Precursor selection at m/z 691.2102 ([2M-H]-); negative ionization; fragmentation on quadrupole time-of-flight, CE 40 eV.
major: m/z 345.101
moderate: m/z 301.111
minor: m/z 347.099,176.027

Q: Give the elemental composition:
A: C18H19ClN2O3
Q: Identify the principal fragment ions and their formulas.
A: 345.101 C18H18ClN2O3-, 301.111 C17H18ClN2O-
Q: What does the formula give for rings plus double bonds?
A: 10
Q: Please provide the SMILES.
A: Cc1ccc2cc(Cl)cc(C(=O)N3CCC(CC(=O)O)CC3)c2n1
